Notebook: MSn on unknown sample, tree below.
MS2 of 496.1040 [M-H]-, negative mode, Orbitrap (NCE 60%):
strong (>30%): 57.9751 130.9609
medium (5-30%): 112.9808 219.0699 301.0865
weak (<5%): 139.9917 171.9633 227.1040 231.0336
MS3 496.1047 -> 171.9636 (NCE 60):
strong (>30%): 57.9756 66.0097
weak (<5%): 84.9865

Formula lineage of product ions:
C22H22N7OS3- -(C18H20N4S)-> C4H2N3OS2-
Formula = C22H23N7OS3
Smiles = CCn1c(SCC(=O)Nc2nnc(SCc3cccc(C)c3)s2)nnc1-c1ccc(N)cc1
